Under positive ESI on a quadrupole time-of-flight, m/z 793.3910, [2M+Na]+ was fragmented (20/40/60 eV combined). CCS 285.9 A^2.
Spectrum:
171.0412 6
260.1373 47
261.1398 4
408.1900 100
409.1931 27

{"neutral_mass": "385.2002", "formula": "C21H27N3O4", "fragments": "408.1900 C21H27N3NaO4+, 260.1373 C12H19N3NaO2+", "smiles": "CCc1ccc(O)c(C(=O)N2CCCCC2c2nnc(C3CCOCC3)o2)c1"}
